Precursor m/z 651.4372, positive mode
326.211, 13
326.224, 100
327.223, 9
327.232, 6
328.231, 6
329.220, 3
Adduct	[2M+H]+
Formula	C20H27N3O
Smiles	O=C(Cc1n[nH]c2ccccc12)N1CCCC1CC1CCCCC1
Name	1-[2-(cyclohexylmethyl)pyrrolidin-1-yl]-2-(1H-indazol-3-yl)ethan-1-one
Instrument	Bruker timsTOF Pro 2
Collision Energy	20 eV
